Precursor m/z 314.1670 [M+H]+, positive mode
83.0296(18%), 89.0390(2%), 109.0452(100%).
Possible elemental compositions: C18H20FN3O (+2.2 ppm), C11H28N3O3PS (+2.6 ppm), C8H18F3N9O (+3.5 ppm), C12H25ClFN3O3 (+9.2 ppm); 27 CHNOPSFCl formulas within 10 ppm
Elemental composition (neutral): C18H20FN3O
Write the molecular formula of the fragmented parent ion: C18H21FN3O+
Product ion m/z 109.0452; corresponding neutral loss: C11H15N3O
Predicted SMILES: O=C(c1cnccn1)N(Cc1ccccc1F)C1CCCCC1
Compound: N-cyclohexyl-N-[(2-fluorophenyl)methyl]pyrazine-2-carboxamide
Instrument: Bruker timsTOF Pro 2
Energy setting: 60 eV
CCS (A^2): 168.2
